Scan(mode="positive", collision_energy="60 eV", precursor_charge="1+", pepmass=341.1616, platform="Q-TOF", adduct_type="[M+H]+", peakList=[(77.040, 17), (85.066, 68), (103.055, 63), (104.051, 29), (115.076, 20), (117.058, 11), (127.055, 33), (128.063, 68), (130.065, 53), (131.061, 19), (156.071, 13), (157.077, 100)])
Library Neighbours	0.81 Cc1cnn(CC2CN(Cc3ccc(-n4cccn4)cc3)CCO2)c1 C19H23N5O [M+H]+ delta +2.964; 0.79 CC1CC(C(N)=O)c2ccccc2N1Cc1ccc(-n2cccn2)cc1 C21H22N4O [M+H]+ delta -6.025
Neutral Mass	340.1535
Formula	C18H20N4O3
Fragments	157.077 C10H9N2+, 115.076 C6H11O2+, 85.066 C5H9O+
Diagnostic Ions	77.040 = phenyl
Smiles	COC1(c2noc(C(c3ccccc3)n3cccn3)n2)CCOCC1
Name	3-(4-methoxyoxan-4-yl)-5-[phenyl(1H-pyrazol-1-yl)methyl]-1,2,4-oxadiazole
